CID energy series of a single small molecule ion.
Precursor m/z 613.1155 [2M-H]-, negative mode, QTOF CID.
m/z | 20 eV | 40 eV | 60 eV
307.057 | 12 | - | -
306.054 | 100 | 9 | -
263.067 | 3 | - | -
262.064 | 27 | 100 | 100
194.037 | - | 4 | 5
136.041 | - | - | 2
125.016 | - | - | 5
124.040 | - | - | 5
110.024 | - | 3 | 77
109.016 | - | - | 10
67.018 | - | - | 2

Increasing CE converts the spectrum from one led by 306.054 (C15H13ClNO4-) to one led by 262.064 (C14H13ClNO2-).
Question: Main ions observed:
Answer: 306.054 C15H13ClNO4-, 262.064 C14H13ClNO2-, 110.024 C5H4NO2-
Question: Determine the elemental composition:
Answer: C15H14ClNO4
Question: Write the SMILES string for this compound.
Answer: O=C(O)c1ccc(C(=O)NCCCc2ccccc2Cl)o1
Question: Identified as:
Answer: 5-{[3-(2-chlorophenyl)propyl]carbamoyl}furan-2-carboxylic acid
